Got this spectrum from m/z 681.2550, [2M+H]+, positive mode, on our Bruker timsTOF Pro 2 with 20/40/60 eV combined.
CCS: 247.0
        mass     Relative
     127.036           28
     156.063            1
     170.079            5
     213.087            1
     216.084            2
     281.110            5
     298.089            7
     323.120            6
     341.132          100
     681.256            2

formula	C16H18F2N2O4
fragments	323.120 C16H17F2N2O3+
groups	carboxylic acid, amide, lactam, benzene ring, aryl fluoride
smiles	CN1CC(C(=O)N(CCC(=O)O)Cc2ccc(F)c(F)c2)CC1=O
name	3-{N-[(3,4-difluorophenyl)methyl]-1-(1-methyl-5-oxopyrrolidin-3-yl)formamido}propanoic acid
